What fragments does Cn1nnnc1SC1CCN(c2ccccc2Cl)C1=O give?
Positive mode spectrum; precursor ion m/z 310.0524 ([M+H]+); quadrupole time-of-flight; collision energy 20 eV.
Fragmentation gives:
m/z=73.0106 | height=0.06 | ann=C3H5S+
m/z=138.0109 | height=0.19 | ann=C7H5ClN+
m/z=198.0145 | height=1.00 | ann=C9H9ClNS+
m/z=226.0091 | height=0.40 | ann=C10H9ClNOS+
m/z=310.0524 | height=0.21 | ann=C12H13ClN5OS+
